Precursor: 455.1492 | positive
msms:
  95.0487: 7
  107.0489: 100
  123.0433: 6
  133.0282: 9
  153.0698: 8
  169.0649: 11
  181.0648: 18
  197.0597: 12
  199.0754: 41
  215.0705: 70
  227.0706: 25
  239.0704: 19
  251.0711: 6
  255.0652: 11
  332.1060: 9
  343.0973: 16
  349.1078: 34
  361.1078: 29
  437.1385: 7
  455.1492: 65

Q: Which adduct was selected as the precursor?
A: [M+H]+
Q: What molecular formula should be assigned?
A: C28H22O6
Q: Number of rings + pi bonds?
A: 18
Q: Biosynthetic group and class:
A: Shikimates and Phenylpropanoids / Stilbenoids
Q: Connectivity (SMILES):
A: Oc1ccc(C=Cc2cc(O)cc3c2C(c2cc(O)cc(O)c2)C(c2ccc(O)cc2)O3)cc1
Q: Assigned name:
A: Epsilon-viniferin
Q: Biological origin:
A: Vitis vinifera, Gnetum parvifolium, among others
Q: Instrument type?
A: Orbitrap ID-X
Q: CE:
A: merged NCE 20/30/60
